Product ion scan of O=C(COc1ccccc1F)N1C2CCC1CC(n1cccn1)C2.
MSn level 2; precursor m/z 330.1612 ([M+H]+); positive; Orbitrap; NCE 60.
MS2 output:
| m/z | rel. int. | ion |
|---|---|---|
| 67.0540 | 141 | C5H7+ |
| 68.0492 | 219 | C4H6N+ |
| 80.0492 | 114 | C5H6N+ |
| 81.0570 | 186 | C5H7N+ |
| 82.0649 | 61 | C5H8N+ |
| 91.0539 | 71 | C7H7+ |
| 93.0696 | 151 | C7H9+ |
| 94.0648 | 86 | C6H8N+ |
| 95.0489 | 83 | C6H7O+ |
| 97.0445 | 497 | C6H6F+ |
| 108.0805 | 77 | C7H10N+ |
| 110.0962 | 999 | C7H12N+ |
| 122.0962 | 369 | C8H12N+ |
| 123.1040 | 160 | C8H13N+ |
| 125.0395 | 864 | C7H6FO+ |
| 234.1293 | 59 | C14H17FNO+ |
